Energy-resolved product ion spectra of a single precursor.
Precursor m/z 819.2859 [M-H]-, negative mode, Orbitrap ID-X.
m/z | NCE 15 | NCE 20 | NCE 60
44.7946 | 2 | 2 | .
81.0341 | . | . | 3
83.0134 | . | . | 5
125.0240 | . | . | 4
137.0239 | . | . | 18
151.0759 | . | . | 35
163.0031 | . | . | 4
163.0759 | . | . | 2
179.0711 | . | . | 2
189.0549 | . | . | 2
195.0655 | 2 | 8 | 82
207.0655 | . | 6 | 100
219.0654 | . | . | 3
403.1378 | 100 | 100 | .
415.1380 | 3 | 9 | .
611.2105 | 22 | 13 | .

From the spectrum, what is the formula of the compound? C43H48O16. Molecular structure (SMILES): CCCC(=O)c1c(O)c(CC2=C(O)C(C)(C)C(=O)C(C(C)=O)=C2O)c(O)c(Cc2c(O)c(CC3=C(O)C(C)(C)C(=O)C(C(C)=O)=C3O)c(O)c(C(=O)CCC)c2O)c1O. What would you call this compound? Dryocrassin ABBA.
